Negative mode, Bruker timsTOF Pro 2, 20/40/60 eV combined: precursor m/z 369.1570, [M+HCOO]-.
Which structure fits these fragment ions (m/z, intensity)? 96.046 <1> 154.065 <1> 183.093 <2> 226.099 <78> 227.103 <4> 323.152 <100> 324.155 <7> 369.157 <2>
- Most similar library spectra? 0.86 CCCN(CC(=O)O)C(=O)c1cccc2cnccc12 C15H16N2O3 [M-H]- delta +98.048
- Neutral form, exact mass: 324.1586
- Molecular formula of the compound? C18H20N4O2
- Determine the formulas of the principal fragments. 323.152 C18H19N4O2-; 226.099 C13H12N3O-
- Groups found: lactam; urea; benzene ring; pyridine
- Resolved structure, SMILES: CN1CC(NC(=O)NCc2cccc(-c3cccnc3)c2)CC1=O
